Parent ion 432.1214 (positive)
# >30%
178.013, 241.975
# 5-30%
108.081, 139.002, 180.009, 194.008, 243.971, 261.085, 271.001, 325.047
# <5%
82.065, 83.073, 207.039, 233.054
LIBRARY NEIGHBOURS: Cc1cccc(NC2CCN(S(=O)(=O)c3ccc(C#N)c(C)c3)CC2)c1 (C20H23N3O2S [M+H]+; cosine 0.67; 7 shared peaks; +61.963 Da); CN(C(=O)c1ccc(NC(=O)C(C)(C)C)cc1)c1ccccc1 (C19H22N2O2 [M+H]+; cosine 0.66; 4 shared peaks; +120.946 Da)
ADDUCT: [M+H]+
NEUTRAL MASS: 431.1137
FORMULA: C21H22FN3O2S2
FRAGMENTS: 241.975 C9H5FNO2S2+; 178.013 C9H5FNS+; 108.081 C7H10N+
SMILES: N(c1ccccc1C)C1CCN(S(=O)(=O)c2csc(-c3ccc(F)cc3)n2)CC1
INSTRUMENT: Bruker timsTOF Pro 2
COLLISION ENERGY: 40 eV
CCS: 203.2
